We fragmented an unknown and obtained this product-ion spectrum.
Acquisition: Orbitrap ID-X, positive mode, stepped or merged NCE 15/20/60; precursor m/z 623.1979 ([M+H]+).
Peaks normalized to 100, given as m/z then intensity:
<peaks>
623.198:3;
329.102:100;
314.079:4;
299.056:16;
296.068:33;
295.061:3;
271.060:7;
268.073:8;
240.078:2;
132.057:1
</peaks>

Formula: C29H34O15
Smiles: C1(O)C(OC2C(Oc3cc(OC)c(OC)c4occ(-c5ccc(OC)cc5)c(=O)c34)OC(CO)C(O)C2O)OCC(O)C1O
